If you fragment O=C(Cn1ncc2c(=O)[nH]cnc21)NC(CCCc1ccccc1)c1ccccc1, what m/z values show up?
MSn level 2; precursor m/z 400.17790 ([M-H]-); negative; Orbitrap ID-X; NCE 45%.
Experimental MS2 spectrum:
147.03109 100
174.01822 96
175.02598 57
132.02016 46
149.04671 36
148.01513 28
120.02018 26
135.03103 23
191.04479 19
400.17949 17
79.02988 9
122.03597 7
121.00419 5
134.02330 5
65.99835 4
188.04552 4
